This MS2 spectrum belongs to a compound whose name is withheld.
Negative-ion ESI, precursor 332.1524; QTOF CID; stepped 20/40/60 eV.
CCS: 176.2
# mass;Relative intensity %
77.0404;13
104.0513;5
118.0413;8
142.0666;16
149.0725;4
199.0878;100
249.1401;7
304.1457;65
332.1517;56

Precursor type [M-H]-; M(neutral) = 332.1524 + 1.0073 = 333.1597 Da.
Of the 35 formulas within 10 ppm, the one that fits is C19H19N5O (+2.1 ppm, RDBE 13).
Fragment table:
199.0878 C12H11N2O-, loss of C7H7N3
142.0666 C10H8N-, loss of C9H10N4O
118.0413 C6H4N3-, loss of C13H14N2O
Rough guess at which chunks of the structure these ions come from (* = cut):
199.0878 *C(=O)NCCCc1c[nH]c2ccccc12
142.0666 *CCc1c[nH]c2ccccc12
118.0413 *n1nnc2ccccc21
Matched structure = 2-(1H-1,2,3-benzotriazol-1-yl)-N-[3-(1H-indol-3-yl)propyl]acetamide, C19H19N5O, O=C(Cn1nnc2ccccc21)NCCCc1c[nH]c2ccccc12
